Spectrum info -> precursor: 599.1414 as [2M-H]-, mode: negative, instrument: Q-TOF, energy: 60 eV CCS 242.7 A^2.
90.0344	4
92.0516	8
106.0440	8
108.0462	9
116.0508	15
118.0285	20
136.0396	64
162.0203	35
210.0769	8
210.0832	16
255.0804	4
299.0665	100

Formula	C15H12N2O5
Smiles	Cc1cc(C(=O)Nc2cccc(C(=O)O)c2)ccc1[N+](=O)[O-]
Name	3-(3-methyl-4-nitrobenzamido)benzoic acid
